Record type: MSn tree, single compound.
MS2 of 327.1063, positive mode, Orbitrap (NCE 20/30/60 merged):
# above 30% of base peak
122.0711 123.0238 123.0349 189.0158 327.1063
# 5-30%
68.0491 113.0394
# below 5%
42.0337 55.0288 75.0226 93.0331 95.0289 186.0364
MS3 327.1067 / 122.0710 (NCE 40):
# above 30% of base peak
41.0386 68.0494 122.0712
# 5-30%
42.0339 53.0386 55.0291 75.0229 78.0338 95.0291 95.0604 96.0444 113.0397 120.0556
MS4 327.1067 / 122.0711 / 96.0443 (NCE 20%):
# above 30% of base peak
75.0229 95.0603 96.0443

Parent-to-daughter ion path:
C14H14F3N4O2+, minus C8H6F3NO2 gives C6H8N3+
1. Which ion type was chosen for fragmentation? [M+H]+
2. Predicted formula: C14H13F3N4O2
3. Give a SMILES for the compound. O=C(NC1CCCn2ncnc21)c1ccccc1OC(F)(F)F
